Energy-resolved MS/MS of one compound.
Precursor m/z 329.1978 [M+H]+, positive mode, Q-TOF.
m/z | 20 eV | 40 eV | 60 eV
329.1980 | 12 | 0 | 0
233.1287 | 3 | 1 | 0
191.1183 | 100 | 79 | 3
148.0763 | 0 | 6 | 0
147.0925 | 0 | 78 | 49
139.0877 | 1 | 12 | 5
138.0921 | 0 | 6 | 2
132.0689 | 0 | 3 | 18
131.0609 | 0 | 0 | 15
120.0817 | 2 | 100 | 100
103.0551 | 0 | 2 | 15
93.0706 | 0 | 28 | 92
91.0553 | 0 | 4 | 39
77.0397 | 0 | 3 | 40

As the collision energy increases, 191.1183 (C11H15N2O+) gives way to 120.0817 (C8H10N+) as the dominant ion.
- What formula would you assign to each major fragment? 191.1183 C11H15N2O+, 147.0925 C9H11N2+, 139.0877 C7H11N2O+, 132.0689 C8H8N2+, 131.0609 C8H7N2+, 120.0817 C8H10N+, 103.0551 C8H7+, 91.0553 C7H7+
- Formula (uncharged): C18H24N4O2
- Give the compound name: 3-(3,5-dimethyl-1H-pyrazol-4-yl)-4-[6-(propan-2-yl)pyridine-2-carbonyl]morpholine
- Candidate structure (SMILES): Cc1n[nH]c(C)c1C1COCCN1C(=O)c1cccc(C(C)C)n1
